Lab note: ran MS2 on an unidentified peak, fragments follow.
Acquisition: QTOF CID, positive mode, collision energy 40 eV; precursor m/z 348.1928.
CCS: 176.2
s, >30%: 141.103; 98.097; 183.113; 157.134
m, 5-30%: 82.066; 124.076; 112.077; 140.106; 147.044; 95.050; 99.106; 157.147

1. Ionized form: [M+H]+
2. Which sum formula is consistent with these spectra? C18H25N3O4
3. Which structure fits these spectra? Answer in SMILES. c12ccccc1OC(CNC(=O)N1CCC(CNC(C)=O)CC1)CO2
4. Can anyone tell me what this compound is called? N-[(2,3-dihydro-1,4-benzodioxin-2-yl)methyl]-4-(acetamidomethyl)piperidine-1-carboxamide
